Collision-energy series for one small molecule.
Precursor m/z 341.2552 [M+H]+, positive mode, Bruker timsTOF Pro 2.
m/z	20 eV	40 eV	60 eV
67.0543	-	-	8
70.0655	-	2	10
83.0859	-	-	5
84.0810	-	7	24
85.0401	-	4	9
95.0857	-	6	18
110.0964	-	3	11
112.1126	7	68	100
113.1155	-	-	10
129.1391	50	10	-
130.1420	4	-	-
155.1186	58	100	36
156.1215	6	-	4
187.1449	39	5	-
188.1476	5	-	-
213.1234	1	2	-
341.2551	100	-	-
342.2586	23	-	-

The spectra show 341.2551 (C17H33N4O3+) as the strongest signal at low energy, with 112.1126 (C7H14N+) taking its place at high energy.
{"fragments": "187.1449 C9H19N2O2+, 155.1186 C8H15N2O+, 129.1391 C7H17N2+, 112.1126 C7H14N+, 110.0964 C7H12N+, 95.0857 C7H11+, 84.0810 C5H10N+, 70.0655 C4H8N+", "formula": "C17H32N4O3", "smiles": "COCCC(=O)N1CCC(NC(=O)NCC2CCCCCN2)CC1"}
